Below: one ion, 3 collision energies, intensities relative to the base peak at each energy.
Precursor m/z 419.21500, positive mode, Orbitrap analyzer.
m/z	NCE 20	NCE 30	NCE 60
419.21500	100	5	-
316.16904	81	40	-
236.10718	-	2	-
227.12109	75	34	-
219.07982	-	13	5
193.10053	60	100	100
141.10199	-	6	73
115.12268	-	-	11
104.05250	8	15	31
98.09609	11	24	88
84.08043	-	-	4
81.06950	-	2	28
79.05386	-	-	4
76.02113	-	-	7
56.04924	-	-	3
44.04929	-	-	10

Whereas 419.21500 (C18H35N4O3S2+) is the most intense fragment under gentle conditions, 193.10053 (C7H17N2O2S+) prevails under harsh ones.
1. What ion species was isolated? [M+H]+
2. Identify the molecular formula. C18H34N4O3S2
3. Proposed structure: CS(=O)(=O)NCC1CCCCN1C(=O)NCC1(N2CCSCC2)CCCC1
